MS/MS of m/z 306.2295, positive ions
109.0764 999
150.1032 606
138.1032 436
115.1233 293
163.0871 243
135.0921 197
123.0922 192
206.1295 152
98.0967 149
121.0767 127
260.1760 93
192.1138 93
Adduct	[M+H]+
Neutral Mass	305.2216
Formula	C16H27N5O
Fragments	206.1295 C11H16N3O+, 163.0871 C9H11N2O+, 150.1032 C8H12N3+, 138.1032 C7H12N3+, 135.0921 C8H11N2+, 123.0922 C7H11N2+, 115.1233 C6H15N2+, 109.0764 C6H9N2+
Rdbe	6
Smiles	Cc1c(C2CNCC2C(=O)N2CCNC(C)(C)C2)cnn1C
Instrument	Bruker timsTOF Pro 2
Collision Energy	40 eV
Ccs	177.6
